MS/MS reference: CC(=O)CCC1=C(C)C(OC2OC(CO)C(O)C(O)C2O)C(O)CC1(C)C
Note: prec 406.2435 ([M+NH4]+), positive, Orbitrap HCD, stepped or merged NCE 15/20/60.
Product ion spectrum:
43.0178 5; 69.0334 6; 85.0283 12; 93.0698 11; 95.0855 13; 97.0284 5; 105.0699 8; 107.0855 11; 121.1012 8; 131.0857 8; 133.1014 62; 145.0498 5; 151.1120 19; 158.1095 6; 163.1483 5; 173.1330 29; 191.1435 100; 209.1541 84; 227.1646 6; 371.2067 29
